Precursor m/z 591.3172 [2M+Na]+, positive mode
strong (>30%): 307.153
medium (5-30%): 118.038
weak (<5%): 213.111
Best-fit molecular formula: C16H20N4O. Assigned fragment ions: 307.153 C16H20N4NaO+; 213.111 C10H14N4Na+; 118.038 C4H5N3Na+. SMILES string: CC(C)CC(NC(=O)Nc1cccnn1)c1ccccc1. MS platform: Bruker timsTOF Pro 2. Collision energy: stepped 20/40/60 eV. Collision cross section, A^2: 251.1.
